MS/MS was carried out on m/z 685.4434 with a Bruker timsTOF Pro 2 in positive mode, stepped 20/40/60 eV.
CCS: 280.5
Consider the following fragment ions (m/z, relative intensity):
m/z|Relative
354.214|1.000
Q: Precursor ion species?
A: [2M+Na]+
Q: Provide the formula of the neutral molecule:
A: C19H29N3O2
